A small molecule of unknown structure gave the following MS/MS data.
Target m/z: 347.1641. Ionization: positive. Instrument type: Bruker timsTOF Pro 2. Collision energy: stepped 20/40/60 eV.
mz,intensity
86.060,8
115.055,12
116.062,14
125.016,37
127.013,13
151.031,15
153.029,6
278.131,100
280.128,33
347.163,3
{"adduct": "[M+H]+", "fragments": "278.131 C16H21ClNO+, 151.031 C9H8Cl+, 125.016 C7H6Cl+, 116.062 C9H8+, 115.055 C9H7+, 86.060 C4H8NO+", "formula": "C18H23ClN4O", "smiles": "O=C(CCCn1cncn1)N1CCCCCC1c1ccc(Cl)cc1", "name": "1-[2-(4-chlorophenyl)azepan-1-yl]-4-(1H-1,2,4-triazol-1-yl)butan-1-one"}
